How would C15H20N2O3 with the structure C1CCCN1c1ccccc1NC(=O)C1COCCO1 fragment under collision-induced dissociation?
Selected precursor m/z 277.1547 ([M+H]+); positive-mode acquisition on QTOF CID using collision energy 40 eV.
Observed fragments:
> 259.1442 18 C15H19N2O2+
> 173.1078 39 C11H13N2+
> 171.0921 48 C11H11N2+
> 169.0766 22 C11H9N2+
> 163.1233 42 C10H15N2+
> 162.1144 17
> 161.1079 27 C10H13N2+
> 159.0923 30 C10H11N2+
> 145.0768 20 C9H9N2+
> 132.0685 18 C8H8N2+
> 119.0606 17 C7H7N2+
> 87.0440 100 C4H7O2+
Collision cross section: 163.0
